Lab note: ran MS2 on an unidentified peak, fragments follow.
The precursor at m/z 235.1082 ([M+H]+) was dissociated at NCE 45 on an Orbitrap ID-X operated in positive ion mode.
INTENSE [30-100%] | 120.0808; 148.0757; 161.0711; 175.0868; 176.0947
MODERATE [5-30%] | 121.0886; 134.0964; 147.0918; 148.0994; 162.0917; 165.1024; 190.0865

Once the [M+H]+ adduct is accounted for, M = 235.1082 - 1.0073 = 234.1009 Da.
3 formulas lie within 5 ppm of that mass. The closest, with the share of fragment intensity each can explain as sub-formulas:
C12H14N2O3 +2.1 ppm, 100%
C9H15FN2O4 -2.8 ppm, 4%
C10H16F2N2S +3.0 ppm, 22%
m/z 161.0711: C9H9N2O+ (C12H14N2O3); unassigned (C10H16F2N2S).
Going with C12H14N2O3 here - most fragments fit it, +2.1 ppm off, RDBE 7.
MS2 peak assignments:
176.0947 C10H12N2O+, loss of C2H3O2
175.0868 C10H11N2O+, loss of acetic acid (C2H4O2)
161.0711 C9H9N2O+, loss of C3H6O2
148.0994 C9H12N2+, loss of C3H3O3
147.0918 C9H11N2+, loss of C3H4O3
Explained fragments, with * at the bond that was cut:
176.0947 *Cc1c(C)nc2onc(C)c2c1C
175.0868 *Cc1c(C)nc2onc(C)c2c1C
161.0711 *c1c(C)nc2onc(C)c2c1C
Identified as Cc1nc2onc(C)c2c(C)c1CCC(=O)O (molecular formula C12H14N2O3).
